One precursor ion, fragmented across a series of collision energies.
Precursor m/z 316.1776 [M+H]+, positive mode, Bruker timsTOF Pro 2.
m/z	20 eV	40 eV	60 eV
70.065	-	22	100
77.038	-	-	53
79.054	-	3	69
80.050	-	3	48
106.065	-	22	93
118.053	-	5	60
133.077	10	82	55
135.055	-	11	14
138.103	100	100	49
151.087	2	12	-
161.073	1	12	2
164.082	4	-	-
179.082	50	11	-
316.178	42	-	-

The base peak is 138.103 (C7H12N3+) when the collision energy is low and 70.065 (C4H8N+) when it is high.
Major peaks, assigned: 179.082 C9H11N2O2+; 161.073 C9H9N2O+; 151.087 C8H11N2O+; 138.103 C7H12N3+; 135.055 C7H7N2O+; 133.077 C8H9N2+; 118.053 C7H6N2+; 106.065 C7H8N+. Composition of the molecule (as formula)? C16H21N5O2. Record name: 3-(oxan-4-yl)-4-[3-(1H-pyrazol-1-yl)pyrrolidine-1-carbonyl]-1H-pyrazole. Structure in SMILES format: O=C(c1c[nH]nc1C1CCOCC1)N1CCC(n2cccn2)C1.
